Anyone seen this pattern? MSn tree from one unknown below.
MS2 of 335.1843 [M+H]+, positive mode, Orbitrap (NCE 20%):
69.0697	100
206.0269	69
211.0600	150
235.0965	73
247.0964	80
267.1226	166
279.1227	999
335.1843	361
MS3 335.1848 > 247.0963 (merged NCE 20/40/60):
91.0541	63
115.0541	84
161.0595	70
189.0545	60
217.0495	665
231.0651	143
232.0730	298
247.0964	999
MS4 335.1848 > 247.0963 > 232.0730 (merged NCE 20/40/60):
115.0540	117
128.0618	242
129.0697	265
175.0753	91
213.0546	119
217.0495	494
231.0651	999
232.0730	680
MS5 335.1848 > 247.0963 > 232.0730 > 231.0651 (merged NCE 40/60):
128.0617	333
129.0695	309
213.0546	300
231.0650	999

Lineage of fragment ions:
C19H27O5+ -(C5H12O)-> C14H15O4+ -(CH3)-> C13H12O4+ -(H)-> C13H11O4+
{"formula": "C19H26O5", "smiles": "COC(=O)c1c2c(c(OC)c3c1CCC(C)(C)O3)OC(C)(C)CC2"}
